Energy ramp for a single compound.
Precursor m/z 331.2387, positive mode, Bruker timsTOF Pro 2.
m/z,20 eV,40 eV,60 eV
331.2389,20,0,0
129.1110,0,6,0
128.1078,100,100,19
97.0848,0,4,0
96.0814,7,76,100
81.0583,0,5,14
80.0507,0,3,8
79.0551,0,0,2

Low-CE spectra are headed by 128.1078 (C7H14NO+); high-CE spectra are headed by 96.0814 (C6H10N+).
Adduct: [M+H]+
Fragments: 128.1078 C7H14NO+, 96.0814 C6H10N+, 81.0583 C5H7N+
Formula: C20H30N2O2
Smiles: COC1CN(C)C(C)(C(=O)N2CCC(Cc3ccccc3)CC2)C1
